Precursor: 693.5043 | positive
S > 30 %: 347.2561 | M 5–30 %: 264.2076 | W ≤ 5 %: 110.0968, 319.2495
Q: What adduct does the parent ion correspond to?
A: [2M+H]+
Q: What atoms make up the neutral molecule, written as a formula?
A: C18H30N6O
Q: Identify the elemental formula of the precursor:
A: C36H61N12O2+
Q: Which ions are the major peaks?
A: 347.2561 C18H31N6O+; 264.2076 C15H26N3O+; 110.0968 C7H12N+
Q: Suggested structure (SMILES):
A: CC1CCC(NC(=O)C23CCCN(CC2)C3)CN1Cc1cnnn1C
Q: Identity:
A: N-{6-methyl-1-[(1-methyl-1H-1,2,3-triazol-5-yl)methyl]piperidin-3-yl}-1-azabicyclo[3.2.1]octane-5-carboxamide
Q: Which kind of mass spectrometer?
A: Bruker timsTOF Pro 2
Q: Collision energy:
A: stepped 20/40/60 eV
Q: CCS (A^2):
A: 258.4
